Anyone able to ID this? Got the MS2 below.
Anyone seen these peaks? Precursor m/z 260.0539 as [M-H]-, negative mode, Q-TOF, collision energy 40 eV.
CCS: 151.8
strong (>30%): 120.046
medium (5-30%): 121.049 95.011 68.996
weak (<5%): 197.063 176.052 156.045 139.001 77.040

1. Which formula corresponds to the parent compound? C11H10F3NO3
2. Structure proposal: O=C(O)CC(NC(=O)c1ccccc1)C(F)(F)F
